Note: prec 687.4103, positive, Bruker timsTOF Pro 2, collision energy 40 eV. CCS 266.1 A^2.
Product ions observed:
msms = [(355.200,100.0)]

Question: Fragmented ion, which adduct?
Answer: [2M+Na]+
Question: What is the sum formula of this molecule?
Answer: C19H28N2O3
Question: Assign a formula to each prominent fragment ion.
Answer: 355.200 C19H28N2NaO3+
